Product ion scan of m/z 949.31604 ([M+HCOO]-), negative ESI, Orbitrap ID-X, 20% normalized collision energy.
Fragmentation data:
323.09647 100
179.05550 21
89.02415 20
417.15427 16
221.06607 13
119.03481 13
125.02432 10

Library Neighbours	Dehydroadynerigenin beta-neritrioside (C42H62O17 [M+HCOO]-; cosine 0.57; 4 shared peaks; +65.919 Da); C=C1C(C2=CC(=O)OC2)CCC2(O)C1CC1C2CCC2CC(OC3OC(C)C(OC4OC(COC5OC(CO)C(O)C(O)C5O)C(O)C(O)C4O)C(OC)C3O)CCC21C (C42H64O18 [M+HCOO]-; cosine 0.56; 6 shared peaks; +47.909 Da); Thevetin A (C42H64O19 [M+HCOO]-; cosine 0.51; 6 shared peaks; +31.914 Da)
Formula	C40H56O23
Smiles	COc1cc(C2OCC3C(c4cc(OC)c(OC5OC(COC6OC(CO)C(O)C(O)C6O)C(O)C(O)C5O)c(OC)c4)OCC23)cc(OC)c1OC1OC(CO)C(O)C(O)C1O
